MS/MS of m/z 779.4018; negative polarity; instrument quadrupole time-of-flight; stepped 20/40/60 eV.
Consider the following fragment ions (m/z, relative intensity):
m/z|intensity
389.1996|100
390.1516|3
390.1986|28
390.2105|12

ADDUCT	[2M-H]-
FORMULA	C23H26N4O2
PRECURSOR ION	C46H51N8O4-
